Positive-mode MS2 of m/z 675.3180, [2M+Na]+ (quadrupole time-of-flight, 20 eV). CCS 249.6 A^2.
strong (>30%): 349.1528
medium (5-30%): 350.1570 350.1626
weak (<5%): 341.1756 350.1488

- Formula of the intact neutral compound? C19H22N2O3
- Determine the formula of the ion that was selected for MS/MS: C38H44N4NaO6+
- Which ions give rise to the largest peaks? 349.1528 C19H22N2NaO3+
